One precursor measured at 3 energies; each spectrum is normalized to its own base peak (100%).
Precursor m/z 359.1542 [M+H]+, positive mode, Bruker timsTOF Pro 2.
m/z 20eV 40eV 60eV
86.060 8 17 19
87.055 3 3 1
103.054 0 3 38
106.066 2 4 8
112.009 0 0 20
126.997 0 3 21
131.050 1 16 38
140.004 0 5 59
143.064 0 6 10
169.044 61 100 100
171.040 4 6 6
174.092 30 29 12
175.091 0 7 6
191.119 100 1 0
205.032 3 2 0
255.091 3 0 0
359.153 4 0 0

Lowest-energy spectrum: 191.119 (C11H15N2O+) on top. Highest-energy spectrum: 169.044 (C7H9N2OS+) on top.
Question: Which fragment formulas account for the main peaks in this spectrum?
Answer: 191.119 C11H15N2O+; 174.092 C11H12NO+; 169.044 C7H9N2OS+; 140.004 C5H4N2OS+; 131.050 C9H7O+; 126.997 C4H3N2OS+; 112.009 C4H4N2S+; 103.054 C8H7+
Question: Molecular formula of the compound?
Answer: C18H22N4O2S
Question: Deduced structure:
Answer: CCCc1cnc(NC(=O)N2CCNC(=O)CC2c2ccccc2)s1
